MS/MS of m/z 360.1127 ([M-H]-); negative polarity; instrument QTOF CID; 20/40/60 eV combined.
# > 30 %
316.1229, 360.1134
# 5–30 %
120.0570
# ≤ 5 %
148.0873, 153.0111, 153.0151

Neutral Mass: 361.1193
Precursor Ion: C18H19ClN3O3-
Fragments: 316.1229 C17H19ClN3O-, 153.0111 C8H6ClO-, 120.0570 C6H6N3-
Neutral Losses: CO2 (carbon dioxide) to 316.1229
Formula: C18H20ClN3O3
Rdbe: 10
Groups: carboxylic acid; tertiary amine; benzene ring; morpholine; aryl chloride
Smiles: CC1(C)COC(c2cccc(Cl)c2)CN1Cc1cnc(C(=O)O)cn1
Name: 5-{[2-(3-chlorophenyl)-5,5-dimethylmorpholin-4-yl]methyl}pyrazine-2-carboxylic acid
